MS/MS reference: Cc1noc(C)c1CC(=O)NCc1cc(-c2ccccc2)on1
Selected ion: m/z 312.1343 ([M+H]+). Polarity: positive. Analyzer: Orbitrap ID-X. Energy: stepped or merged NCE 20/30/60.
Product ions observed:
68.0495 53, 105.0337 15, 110.0599 40, 130.0654 10, 138.0549 27,
149.0231 29, 175.0866 100, 312.1342 20
